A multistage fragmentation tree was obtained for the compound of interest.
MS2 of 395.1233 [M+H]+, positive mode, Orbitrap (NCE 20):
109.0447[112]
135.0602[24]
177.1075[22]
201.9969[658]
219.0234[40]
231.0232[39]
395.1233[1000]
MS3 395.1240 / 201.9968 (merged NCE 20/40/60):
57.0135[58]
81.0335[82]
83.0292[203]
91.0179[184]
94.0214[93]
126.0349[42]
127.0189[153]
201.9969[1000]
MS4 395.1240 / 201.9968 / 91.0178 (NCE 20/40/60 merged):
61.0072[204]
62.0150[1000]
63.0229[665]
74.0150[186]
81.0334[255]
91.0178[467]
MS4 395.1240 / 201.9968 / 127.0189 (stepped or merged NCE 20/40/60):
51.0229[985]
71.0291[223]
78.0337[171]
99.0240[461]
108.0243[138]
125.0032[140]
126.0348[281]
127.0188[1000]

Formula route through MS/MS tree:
C19H21F2N2O3S+, minus C12H16FN gives C7H5FNO3S+, minus CH2FNO2S gives C6H3O+
- MolecularFormula: C19H20F2N2O3S
- Write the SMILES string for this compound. NS(=O)(=O)c1cc(C(=O)N2CCCCC2Cc2ccc(F)cc2)ccc1F
